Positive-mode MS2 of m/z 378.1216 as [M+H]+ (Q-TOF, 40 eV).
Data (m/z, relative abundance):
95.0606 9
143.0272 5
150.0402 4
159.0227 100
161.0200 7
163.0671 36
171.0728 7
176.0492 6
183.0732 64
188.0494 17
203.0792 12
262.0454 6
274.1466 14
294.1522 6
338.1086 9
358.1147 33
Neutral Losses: FH (hydrogen fluoride) to 358.1147
Formula: C14H18F3N5O2S
Smiles: Cc1nc(S(=O)(=O)NCC2CCc3nc(C(F)(F)F)cn3C2)cn1C
